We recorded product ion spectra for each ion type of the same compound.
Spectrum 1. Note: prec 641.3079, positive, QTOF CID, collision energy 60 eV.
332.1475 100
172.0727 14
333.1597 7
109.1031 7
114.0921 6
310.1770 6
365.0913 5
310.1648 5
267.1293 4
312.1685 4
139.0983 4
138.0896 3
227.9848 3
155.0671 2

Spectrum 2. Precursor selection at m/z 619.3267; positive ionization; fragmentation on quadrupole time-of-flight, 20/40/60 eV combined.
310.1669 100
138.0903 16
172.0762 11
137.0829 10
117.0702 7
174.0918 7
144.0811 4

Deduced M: 309.1593 from 641.3079 as [2M+Na]+; 309.1597 from 619.3267 as [2M+H]+.
FORMULA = C17H19N5O
FRAGMENTS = from the [2M+H]+ precursor, 310.1669 C17H20N5O+, 174.0918 C11H12NO+, 172.0762 C11H10NO+, 144.0811 C10H10N+, 137.0829 C6H9N4+
SMILES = Cc1ccc(-c2nc(CN3CCn4c(C)nnc4C3)co2)cc1
